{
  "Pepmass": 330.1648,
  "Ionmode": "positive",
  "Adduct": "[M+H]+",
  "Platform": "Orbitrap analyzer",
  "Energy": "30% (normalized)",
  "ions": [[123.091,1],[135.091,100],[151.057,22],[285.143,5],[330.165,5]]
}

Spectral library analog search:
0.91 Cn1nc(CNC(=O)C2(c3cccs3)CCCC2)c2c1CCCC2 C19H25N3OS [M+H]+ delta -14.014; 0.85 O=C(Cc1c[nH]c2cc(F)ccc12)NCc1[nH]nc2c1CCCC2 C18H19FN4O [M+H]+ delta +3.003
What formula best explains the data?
C18H23N3OS
Determine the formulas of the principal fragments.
151.057 C9H11S+
Moieties:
amide; thiophene; pyrazole
Suggested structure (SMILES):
Cn1nc(CNC(=O)C2(c3cccs3)CCCC2)cc1C1CC1
